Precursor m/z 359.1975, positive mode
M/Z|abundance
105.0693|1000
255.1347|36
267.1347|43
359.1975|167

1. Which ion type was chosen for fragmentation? [M+H]+
2. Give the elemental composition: C21H22N6
3. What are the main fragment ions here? 267.1347 C14H15N6+, 255.1347 C13H15N6+, 105.0693 C8H9+
4. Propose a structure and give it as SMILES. Cc1ccc(CNc2nc(Nc3ccc(C)cc3)c3cnn(C)c3n2)cc1
5. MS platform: Orbitrap ID-X
6. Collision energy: NCE 30
